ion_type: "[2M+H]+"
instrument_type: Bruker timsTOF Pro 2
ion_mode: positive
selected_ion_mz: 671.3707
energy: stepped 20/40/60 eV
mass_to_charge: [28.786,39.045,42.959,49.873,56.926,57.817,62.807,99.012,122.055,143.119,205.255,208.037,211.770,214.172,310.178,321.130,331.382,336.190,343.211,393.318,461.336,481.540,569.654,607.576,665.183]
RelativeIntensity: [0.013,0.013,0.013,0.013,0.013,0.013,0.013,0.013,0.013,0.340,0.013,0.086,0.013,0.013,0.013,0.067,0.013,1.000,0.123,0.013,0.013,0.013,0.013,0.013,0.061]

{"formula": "C15H24F3N3O2", "smiles": "CCC(=O)N1CCC(NC(=O)NC2CCCC(C(F)(F)F)C2)C1"}
